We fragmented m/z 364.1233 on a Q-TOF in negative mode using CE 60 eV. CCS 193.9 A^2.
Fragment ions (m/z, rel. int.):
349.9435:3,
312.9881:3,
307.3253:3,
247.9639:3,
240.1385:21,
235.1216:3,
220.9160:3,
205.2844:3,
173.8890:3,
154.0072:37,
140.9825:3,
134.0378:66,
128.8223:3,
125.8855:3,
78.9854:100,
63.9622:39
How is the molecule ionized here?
[M-H]-
Key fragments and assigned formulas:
134.0378 C8H6O2-; 78.9854 CH3O2S-; 63.9622 O2S-
Formula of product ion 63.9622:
O2S-
Elemental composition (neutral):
C18H23NO5S
Translate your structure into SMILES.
CS(=O)(=O)Cc1ccc(C(=O)N2C(C(=O)O)CC3CCCCC32)cc1
